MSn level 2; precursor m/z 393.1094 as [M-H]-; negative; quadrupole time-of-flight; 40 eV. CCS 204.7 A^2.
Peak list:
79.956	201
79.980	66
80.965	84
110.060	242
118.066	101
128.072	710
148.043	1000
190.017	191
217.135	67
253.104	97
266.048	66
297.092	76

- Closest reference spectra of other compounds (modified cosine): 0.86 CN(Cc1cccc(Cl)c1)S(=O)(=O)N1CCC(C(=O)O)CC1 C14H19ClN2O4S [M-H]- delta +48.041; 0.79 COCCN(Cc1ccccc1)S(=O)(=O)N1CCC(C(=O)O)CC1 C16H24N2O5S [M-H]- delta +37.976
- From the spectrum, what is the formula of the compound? C16H21F3N2O4S
- Interpreted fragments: 148.043 C5H10NO2S-; 128.072 C6H10NO2-; 110.060 C6H8NO-
- functional_groups: carboxylic acid; sulfonamide; benzene ring; piperidine; trifluoromethyl
- In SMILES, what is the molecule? O=C(O)C1CCN(S(=O)(=O)N(CCC(F)(F)F)Cc2ccccc2)CC1
